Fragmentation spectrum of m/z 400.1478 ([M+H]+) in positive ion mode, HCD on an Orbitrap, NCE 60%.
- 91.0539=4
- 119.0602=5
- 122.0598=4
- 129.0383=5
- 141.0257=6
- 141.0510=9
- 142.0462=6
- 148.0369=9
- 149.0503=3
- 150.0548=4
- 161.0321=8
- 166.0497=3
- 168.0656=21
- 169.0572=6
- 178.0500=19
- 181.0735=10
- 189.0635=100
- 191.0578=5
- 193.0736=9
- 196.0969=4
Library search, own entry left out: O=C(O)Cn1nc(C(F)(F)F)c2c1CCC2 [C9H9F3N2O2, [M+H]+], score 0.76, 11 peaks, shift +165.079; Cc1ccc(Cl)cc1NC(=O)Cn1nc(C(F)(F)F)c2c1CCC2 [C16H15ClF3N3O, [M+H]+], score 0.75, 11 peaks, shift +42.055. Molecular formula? C18H20F3N3O4. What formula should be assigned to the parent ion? C18H21F3N3O4+. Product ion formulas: 193.0736 C10H11NO3+; 189.0635 C8H8F3N2+; 181.0735 C9H11NO3+; 178.0500 C9H8NO3+; 169.0572 C8H7F2N2+; 168.0656 C8H10NO3+; 161.0321 C6H4F3N2+; 141.0257 C6H3F2N2+. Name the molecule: 2-[3-(trifluoromethyl)-5,6-dihydrocyclopenta[c]pyrazol-1(4H)-yl]-N-(3,4,5-trimethoxyphenyl)acetamide. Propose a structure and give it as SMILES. COc1cc(NC(=O)Cn2nc(C(F)(F)F)c3c2CCC3)cc(OC)c1OC.
